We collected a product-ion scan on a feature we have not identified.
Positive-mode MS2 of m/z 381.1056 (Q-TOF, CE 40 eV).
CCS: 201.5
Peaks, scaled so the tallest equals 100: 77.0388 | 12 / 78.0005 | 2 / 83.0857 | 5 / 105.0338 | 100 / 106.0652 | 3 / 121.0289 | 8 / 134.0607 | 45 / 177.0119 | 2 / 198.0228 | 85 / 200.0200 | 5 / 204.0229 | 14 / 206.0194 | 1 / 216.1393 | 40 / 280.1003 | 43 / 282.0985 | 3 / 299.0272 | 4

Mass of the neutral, [M+H]+ basis: 381.1056 - 1.0073 = 380.0983 Da
166 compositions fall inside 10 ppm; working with C16H20N4O3S2 (+1.7 ppm; RDBE 9).
The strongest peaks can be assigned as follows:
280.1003 C14H18NO3S+, loss of C2H3N3S
204.0229 C9H6N3OS+, loss of C7H15NO2S
198.0228 C8H8NO3S+, loss of C8H13N3S
105.0338 C7H5O+, loss of C9H16N4O2S2; benzoyl
77.0388 C6H5+, loss of C10H16N4O3S2; phenyl
What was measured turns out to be CN(C1CCCCC1)S(=O)(=O)c1ccc(C(=O)Nc2nncs2)cc1, i.e. C16H20N4O3S2.
